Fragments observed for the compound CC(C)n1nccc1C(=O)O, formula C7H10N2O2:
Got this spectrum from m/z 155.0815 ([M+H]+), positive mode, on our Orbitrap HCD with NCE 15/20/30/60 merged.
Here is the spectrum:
strong (>30%): 95.0237 [C4H3N2O+] 113.0343 [C4H5N2O2+]
medium (5-30%): 67.0175 109.0758 [C6H9N2+] 155.0814 [C7H11N2O2+]
weak (<5%): 83.0601 [C4H7N2+] 111.0915 [C6H11N2+]
